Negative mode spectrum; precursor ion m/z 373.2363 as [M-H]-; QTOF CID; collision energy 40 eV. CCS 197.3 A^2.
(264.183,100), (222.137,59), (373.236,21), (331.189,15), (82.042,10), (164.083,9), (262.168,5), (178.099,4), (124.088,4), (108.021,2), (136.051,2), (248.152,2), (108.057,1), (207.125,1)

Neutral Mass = 374.2430
Formula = C19H30N6O2
Smiles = Cc1noc(C)c1CN1CCN(C(C)C(=O)Nc2ccnn2C(C)C)CC1
